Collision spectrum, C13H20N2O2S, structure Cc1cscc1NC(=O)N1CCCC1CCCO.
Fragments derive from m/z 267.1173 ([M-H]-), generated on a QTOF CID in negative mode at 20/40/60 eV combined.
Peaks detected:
Major [> 30 %] at m/z 267.118 [C13H19N2O2S-] 138.001 [C6H4NOS-].
Moderate [5–30 %] at m/z 112.022 [C5H6NS-] 126.092 [C7H12NO-] 128.107 [C7H14NO-].
Minor [≤ 5 %] at m/z 110.007 [C5H4NS-] 124.077 [C7H10NO-].
